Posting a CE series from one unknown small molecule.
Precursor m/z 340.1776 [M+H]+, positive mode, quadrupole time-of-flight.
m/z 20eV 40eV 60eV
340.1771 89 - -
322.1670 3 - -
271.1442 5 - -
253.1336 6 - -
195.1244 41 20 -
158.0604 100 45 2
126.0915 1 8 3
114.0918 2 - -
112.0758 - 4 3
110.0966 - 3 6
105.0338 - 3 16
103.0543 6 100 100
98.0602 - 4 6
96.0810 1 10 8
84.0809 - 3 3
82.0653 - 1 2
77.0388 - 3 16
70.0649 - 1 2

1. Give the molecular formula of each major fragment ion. 195.1244 C9H15N4O+, 158.0604 C10H8NO+, 96.0810 C6H10N+, 77.0388 C6H5+
2. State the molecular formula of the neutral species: C18H21N5O2
3. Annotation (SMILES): n1ccn(CC2(O)CCCN(Cc3ncc(-c4ccccc4)o3)C2)n1
